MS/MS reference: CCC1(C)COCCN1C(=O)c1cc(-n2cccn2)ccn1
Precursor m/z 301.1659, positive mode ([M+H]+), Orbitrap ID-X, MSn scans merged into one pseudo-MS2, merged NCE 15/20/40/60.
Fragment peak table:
strong (>30%): 162.0661 171.0665 [C9H7N4+] 215.0929 [C11H11N4O+]
medium (5-30%): 45.0335 [C2H5O+] 69.0446 [C3H5N2+] 76.0181 [C5H2N+] 104.0368 [C6H4N2+] 144.0555 [C8H6N3+] 190.0611 233.1035 [C11H13N4O2+]
weak (<5%): 90.0338 [C6H4N+] 95.0365 [C5H5NO+] 116.0494 117.0447 [C7H5N2+] 142.0525 301.1662 [C16H21N4O2+]
